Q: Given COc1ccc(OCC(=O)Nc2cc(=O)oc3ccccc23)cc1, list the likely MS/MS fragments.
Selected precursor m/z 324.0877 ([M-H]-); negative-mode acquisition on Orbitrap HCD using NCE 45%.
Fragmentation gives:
# ProductMz|RA
108.021|1000
117.034|75
118.029|125
123.044|196
145.029|73
160.039|192
161.023|34
172.039|162
173.047|543
200.034|314
223.999|29
251.058|75
266.081|22
324.087|51
